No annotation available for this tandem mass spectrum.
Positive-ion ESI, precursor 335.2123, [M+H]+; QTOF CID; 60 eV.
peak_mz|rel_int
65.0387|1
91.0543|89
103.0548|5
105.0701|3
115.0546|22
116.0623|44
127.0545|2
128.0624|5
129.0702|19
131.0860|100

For [M+H]+ the neutral molecule weighs 335.2123 - 1.0073 = 334.2050.
19 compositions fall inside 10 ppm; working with C22H26N2O (+1.5 ppm; RDBE 11).
Fragment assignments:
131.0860 C10H11+, loss of C12H16N2O
129.0702 C10H9+, loss of C12H18N2O
116.0623 C9H8+, loss of C13H19N2O
115.0546 C9H7+, loss of C13H20N2O
91.0543 C7H7+, loss of C15H20N2O; benzyl/tropylium
Parts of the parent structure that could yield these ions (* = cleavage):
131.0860 *Cc1ccc2c(c1)CCC2
129.0702 *Cc1ccc2c(c1)CCC2
116.0623 *c1ccc2c(c1)CCC2
115.0546 *c1ccc2c(c1)CCC2
The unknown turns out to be 1-benzyl-4-({[(2,3-dihydro-1H-inden-5-yl)methyl]amino}methyl)pyrrolidin-2-one; its formula is C22H26N2O and its SMILES is O=C1CC(CNCc2ccc3c(c2)CCC3)CN1Cc1ccccc1.
